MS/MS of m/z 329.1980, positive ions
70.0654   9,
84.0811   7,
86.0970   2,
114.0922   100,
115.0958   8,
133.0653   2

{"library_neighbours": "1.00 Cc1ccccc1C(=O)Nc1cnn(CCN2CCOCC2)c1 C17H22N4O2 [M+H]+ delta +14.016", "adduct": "[M+H]+", "formula": "C18H24N4O2", "fragments": "114.0922 C6H12NO+, 84.0811 C5H10N+, 70.0654 C4H8N+", "groups": "amide; tertiary amine; benzene ring; morpholine; pyrazole", "smiles": "Cc1cc(C)cc(C(=O)Nc2cnn(CCN3CCOCC3)c2)c1", "instrument": "Bruker timsTOF Pro 2", "collision_energy": "40 eV", "ccs": "193.0"}
